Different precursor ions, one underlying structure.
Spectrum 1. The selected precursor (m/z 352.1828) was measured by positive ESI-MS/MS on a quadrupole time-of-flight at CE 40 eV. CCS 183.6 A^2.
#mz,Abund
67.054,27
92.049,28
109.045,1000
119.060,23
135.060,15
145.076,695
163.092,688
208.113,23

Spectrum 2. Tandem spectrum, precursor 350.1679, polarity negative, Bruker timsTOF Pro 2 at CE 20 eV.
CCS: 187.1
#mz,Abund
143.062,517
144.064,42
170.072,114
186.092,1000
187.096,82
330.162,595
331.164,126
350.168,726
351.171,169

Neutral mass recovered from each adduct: 351.1755 from 352.1828 as [M+H]+; 351.1752 from 350.1679 as [M-H]-.
Formula: C21H22FN3O. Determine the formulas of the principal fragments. from the [M-H]- precursor, 330.162 C21H20N3O-; 186.092 C12H12NO-; 170.072 C10H8N3-; 143.062 C9H7N2-. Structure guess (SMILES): CC(NC(=O)C1(c2ccccc2F)CCCC1)c1nc2ccccc2[nH]1.
